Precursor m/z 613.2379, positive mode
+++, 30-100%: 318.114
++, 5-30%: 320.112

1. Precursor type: [2M+Na]+
2. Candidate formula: C15H21NO3S
3. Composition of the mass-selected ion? C30H42N2NaO6S2+
4. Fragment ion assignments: 318.114 C15H21NNaO3S+
5. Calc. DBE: 6
6. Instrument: Bruker timsTOF Pro 2
7. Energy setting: 40 eV
8. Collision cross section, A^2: 242.6
